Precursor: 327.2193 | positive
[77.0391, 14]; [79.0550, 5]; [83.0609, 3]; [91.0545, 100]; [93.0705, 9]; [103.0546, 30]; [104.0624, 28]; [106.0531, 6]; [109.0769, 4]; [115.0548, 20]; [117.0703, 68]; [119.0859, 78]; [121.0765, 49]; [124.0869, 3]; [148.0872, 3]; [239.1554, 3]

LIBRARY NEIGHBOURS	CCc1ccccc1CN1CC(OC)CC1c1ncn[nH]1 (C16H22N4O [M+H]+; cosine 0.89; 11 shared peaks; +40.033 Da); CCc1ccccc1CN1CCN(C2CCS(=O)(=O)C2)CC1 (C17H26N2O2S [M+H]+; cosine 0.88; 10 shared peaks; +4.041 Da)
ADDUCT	[M+H]+
FORMULA	C19H26N4O
RDBE	9
SMILES	CCc1ccccc1CN1CC(NC(C)=O)C(c2nccn2C)C1
INSTRUMENT	Bruker timsTOF Pro 2
COLLISION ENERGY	60 eV
CCS	178.5
